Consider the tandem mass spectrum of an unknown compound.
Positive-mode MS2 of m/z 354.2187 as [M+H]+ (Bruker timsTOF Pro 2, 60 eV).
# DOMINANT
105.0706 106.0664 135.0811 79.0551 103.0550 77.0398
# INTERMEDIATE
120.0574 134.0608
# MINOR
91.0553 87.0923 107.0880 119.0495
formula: C21H27N3O2
smiles: O(C)c1ccccc1C(C)N1CCN(C(=O)c2cc[nH]c2C2CC2)CC1
